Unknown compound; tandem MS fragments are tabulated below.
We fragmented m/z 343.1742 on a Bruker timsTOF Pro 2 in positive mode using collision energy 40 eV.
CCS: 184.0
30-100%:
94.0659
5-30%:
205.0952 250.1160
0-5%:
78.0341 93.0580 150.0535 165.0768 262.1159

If [M+H]+ is correct, the neutral compound is 343.1742 - 1.0073 = 342.1669 Da.
50 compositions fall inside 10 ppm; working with C16H21F3N4O (+0.5 ppm; RDBE 7).
Peak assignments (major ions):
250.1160 C10H15F3N3O+, loss of C6H7N
205.0952 C9H12F3N2+, loss of C7H10N2O
Putative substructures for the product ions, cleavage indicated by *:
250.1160 *NC(=O)C(C)c1c(C)nn(CC(F)(F)F)c1C
205.0952 *C(C)c1c(C)nn(CC(F)(F)F)c1C
The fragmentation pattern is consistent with Cc1nn(CC(F)(F)F)c(C)c1C(C)C(=O)NCc1ccn(C)c1, formula C16H21F3N4O.
